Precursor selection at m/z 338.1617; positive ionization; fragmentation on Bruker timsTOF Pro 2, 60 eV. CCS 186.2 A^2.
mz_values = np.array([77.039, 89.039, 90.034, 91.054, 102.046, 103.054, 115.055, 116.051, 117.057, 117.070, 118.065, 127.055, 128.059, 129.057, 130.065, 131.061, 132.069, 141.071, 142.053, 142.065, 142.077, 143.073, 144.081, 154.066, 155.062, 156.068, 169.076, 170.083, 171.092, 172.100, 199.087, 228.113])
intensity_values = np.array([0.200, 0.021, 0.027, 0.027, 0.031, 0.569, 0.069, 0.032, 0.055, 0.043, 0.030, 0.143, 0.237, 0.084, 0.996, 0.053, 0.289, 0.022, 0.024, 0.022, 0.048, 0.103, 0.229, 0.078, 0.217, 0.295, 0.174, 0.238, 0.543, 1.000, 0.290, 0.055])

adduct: [M+H]+
neutral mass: 337.1539
precursor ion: C18H20N5O2+
fragments: 172.100 C11H12N2+, 171.092 C11H11N2+, 156.068 C10H8N2+
diagnostic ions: 77.039 = phenyl
formula: C18H19N5O2
rdbe: 12
groups: amide; benzene ring; pyrazole
name: N-[(5-cyclopropyl-1,3,4-oxadiazol-2-yl)methyl]-4-(3,5-dimethyl-1H-pyrazol-1-yl)benzamide
smiles: Cc1cc(C)n(-c2ccc(C(=O)NCc3nnc(C4CC4)o3)cc2)n1
